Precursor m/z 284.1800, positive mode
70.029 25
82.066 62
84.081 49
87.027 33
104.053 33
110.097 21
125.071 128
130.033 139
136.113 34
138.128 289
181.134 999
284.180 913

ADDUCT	[M+H]+
NEUTRAL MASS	283.1718
FORMULA	C14H25N3OS
GROUPS	tertiary amine, urea, thioether, piperidine
SMILES	C=C(C)CN1CCC(NC(=O)N2CCSCC2)CC1
INSTRUMENT	Bruker timsTOF Pro 2
COLLISION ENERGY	20/40/60 eV combined
CCS	169.1
